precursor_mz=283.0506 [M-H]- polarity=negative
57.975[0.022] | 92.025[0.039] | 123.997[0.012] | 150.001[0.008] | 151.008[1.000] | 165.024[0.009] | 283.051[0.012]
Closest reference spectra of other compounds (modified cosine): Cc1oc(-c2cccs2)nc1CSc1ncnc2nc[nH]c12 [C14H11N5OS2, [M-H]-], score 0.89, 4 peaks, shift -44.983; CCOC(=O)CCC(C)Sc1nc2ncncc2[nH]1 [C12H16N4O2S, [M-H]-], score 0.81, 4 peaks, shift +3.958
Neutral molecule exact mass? 284.0579
Candidate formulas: C10H12N4O4S (-0.2 ppm), C13H9ClN6 (+0.5 ppm), C8H6F2N8O2 (-1.1 ppm); 25 CHNOPSFCl formulas within 5 ppm
Anyone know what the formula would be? C10H12N4O4S
Formula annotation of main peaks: 151.008 C5H3N4S-
Which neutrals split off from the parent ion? C5H8O4 (an anhydropentose) to 151.008
Chemical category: Nucleosides, nucleotides, and analogues > Purine nucleosides
Identify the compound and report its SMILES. OCC1OC(n2cnc3c(=S)nc[nH]c32)C(O)C1O
Annotated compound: (2R,3S,4R,5R)-2-(hydroxymethyl)-5-(6-sulfanylpurin-9-yl)oxolane-3,4-diol
Instrument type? Orbitrap ID-X
Energy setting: NCE 45%
